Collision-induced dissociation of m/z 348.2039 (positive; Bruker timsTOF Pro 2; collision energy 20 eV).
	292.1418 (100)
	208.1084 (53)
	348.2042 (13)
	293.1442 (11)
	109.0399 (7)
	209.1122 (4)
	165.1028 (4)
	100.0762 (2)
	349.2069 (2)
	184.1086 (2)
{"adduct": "[M+H]+", "candidate_formulas": "C17H25N5O3 (+2.5 ppm), C11H27F2N5O5 (-4.0 ppm), C16H29NO7 (+6.4 ppm), C14H29N5O3S (-7.2 ppm); 24 CHNOPSFCl formulas within 10 ppm", "formula": "C17H25N5O3", "precursor_ion": "C17H26N5O3+", "rdbe": "8", "smiles": "COC1CC(c2nc(C)no2)N(C(=O)c2cc(C)n(C(C)(C)C)n2)C1"}
